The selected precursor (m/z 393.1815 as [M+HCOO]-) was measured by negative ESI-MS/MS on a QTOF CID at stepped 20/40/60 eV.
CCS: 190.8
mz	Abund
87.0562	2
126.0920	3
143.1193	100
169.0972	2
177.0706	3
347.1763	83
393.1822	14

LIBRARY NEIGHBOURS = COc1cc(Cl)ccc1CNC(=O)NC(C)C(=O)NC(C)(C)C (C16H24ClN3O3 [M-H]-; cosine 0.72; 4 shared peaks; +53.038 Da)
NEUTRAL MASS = 348.1831
FORMULA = C14H28N4O4S
GROUPS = amide; sulfonamide; urea; piperidine
NAME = N-(butan-2-yl)-2-{[(1-methanesulfonylpiperidin-4-yl)carbamoyl]amino}propanamide
SMILES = CCC(C)NC(=O)C(C)NC(=O)NC1CCN(S(C)(=O)=O)CC1
